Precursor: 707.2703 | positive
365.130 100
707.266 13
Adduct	[2M+Na]+
Formula	C19H22N2O2S
Precursor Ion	C38H44N4NaO4S2+
Instrument	Bruker timsTOF Pro 2
Collision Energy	20 eV
Ccs	274.2
